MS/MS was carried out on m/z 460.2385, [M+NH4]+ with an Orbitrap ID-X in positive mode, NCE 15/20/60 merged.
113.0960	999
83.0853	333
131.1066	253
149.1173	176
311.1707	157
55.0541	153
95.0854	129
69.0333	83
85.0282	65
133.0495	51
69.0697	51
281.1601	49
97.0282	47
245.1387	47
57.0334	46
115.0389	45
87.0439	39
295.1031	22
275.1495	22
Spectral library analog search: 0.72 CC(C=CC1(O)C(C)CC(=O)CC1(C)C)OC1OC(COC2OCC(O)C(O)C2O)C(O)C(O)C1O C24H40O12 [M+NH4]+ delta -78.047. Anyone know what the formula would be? C18H34O12. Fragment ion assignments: 311.1707 C13H27O8+; 149.1173 C7H17O3+; 131.1066 C7H15O2+; 113.0960 C7H13O+; 83.0853 C6H11+. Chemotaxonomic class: Fatty Acyls / Fatty acyl glycosides. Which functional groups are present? alcohol, glycoside. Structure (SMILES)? CC(C)C(O)(CO)CCOC1OC(COC2OCC(O)(CO)C2O)C(O)C(O)C1O.
